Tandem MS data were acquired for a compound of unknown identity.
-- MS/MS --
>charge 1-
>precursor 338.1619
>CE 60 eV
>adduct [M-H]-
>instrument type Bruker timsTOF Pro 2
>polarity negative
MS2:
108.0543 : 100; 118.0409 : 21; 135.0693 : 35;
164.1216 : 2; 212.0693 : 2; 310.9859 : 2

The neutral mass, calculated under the [M-H]- assumption, is 338.1619 + 1.0073 = 339.1692 Da.
30 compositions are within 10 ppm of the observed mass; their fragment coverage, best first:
C18H21N5O2 -1.0 ppm, 99%
C15H22FN5O3 -4.4 ppm, 98%
C16H26N3O3P -5.9 ppm, 98%
C12H26ClN5O4 +5.4 ppm, 86%
Since C18H21N5O2 explains more fragment intensity than any rival, it was chosen (-1.0 ppm, RDBE 11).
Fragment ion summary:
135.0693 C6H7N4-, loss of C12H13NO2
118.0409 C6H4N3-, loss of C12H16N2O2
Observed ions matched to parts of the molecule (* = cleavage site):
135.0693 *C1CC(c2ncn[nH]2)N(*)C1
Conclusion: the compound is COC1CC(c2ncn[nH]2)N(C(=O)CCc2c[nH]c3ccccc23)C1, formula C18H21N5O2.
